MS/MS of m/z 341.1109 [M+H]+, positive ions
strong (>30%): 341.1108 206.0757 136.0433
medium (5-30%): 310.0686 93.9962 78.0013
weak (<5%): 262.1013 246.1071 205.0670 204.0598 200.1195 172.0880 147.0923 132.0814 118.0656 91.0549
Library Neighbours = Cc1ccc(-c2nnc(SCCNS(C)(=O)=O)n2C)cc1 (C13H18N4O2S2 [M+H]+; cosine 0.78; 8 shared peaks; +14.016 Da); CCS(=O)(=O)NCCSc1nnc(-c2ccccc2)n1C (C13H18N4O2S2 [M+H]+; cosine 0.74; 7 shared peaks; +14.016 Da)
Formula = C14H20N4O2S2
Neutral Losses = CH5N (methylamine) to 310.0686
Rdbe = 7
Smiles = CNS(=O)(=O)CCCSc1nnc(-c2ccc(C)cc2)n1C
Instrument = Bruker timsTOF Pro 2
Collision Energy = 20/40/60 eV combined
Ccs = 180.2
